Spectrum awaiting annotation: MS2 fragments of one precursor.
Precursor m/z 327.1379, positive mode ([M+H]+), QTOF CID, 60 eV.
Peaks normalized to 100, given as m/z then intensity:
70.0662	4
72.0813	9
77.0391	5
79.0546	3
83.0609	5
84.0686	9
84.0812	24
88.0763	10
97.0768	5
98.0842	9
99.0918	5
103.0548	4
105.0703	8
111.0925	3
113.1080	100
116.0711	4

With [M+H]+ as the ion type, we get M = 327.1379 - 1.0073 = 326.1306.
Formula: C15H22N2O4S, +1.8 ppm, RDBE 6 (one of 53 candidates at 10 ppm).
Product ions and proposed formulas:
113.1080 C6H13N2+, loss of C9H10O4S
105.0703 C8H9+, loss of C7H14N2O4S
98.0842 C5H10N2+, loss of C10H13O4S
88.0763 C4H10NO+, loss of C11H13NO3S
84.0812 C5H10N+, loss of C10H13NO4S
84.0686 C4H8N2+, loss of C11H15O4S
72.0813 C4H10N+, loss of C11H13NO4S
Result: 2-[4-(2,5-dimethylbenzenesulfonyl)piperazin-1-yl]propanoic acid | C15H22N2O4S | Cc1ccc(C)c(S(=O)(=O)N2CCN(C(C)C(=O)O)CC2)c1
